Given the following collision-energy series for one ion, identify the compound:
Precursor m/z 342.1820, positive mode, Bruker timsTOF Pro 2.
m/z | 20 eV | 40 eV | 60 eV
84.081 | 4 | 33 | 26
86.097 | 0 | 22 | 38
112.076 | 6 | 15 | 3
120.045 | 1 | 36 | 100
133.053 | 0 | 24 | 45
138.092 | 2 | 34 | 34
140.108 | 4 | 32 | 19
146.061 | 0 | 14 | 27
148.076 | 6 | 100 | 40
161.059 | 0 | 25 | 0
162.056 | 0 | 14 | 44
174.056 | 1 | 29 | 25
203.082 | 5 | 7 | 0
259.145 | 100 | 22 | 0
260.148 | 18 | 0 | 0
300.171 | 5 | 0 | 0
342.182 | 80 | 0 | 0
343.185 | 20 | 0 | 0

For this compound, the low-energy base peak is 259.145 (C15H19N2O2+) and the high-energy base peak is 120.045 (C7H6NO+).
1. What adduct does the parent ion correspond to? [M+H]+
2. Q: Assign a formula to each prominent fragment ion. 259.145 C15H19N2O2+, 174.056 C10H8NO2+, 162.056 C9H8NO2+, 161.059 C10H9O2+, 148.076 C9H10NO+, 146.061 C9H8NO+, 140.108 C8H14NO+, 138.092 C8H12NO+
3. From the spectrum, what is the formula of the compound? C19H23N3O3
4. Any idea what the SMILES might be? Cc1cc(CN2CC(C(=O)N3CCCCC3)Oc3ccccc32)no1
5. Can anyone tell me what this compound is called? 4-[(5-methyl-1,2-oxazol-3-yl)methyl]-2-(piperidine-1-carbonyl)-3,4-dihydro-2H-1,4-benzoxazine
